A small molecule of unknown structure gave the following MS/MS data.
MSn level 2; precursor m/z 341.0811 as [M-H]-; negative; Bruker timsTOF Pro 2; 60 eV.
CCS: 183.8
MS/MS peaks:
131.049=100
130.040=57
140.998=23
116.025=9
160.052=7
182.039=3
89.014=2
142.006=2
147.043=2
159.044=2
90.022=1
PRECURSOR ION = C17H14ClN4O2-
FORMULA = C17H15ClN4O2
GROUPS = amide, benzene ring, pyridine, imidazole, aryl chloride
SMILES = CC1CN(C(=O)c2cnc3[nH]c(C)nc3c2)c2cc(Cl)ccc2O1
NAME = 6-chloro-2-methyl-4-{2-methyl-3H-imidazo[4,5-b]pyridine-6-carbonyl}-3,4-dihydro-2H-1,4-benzoxazine
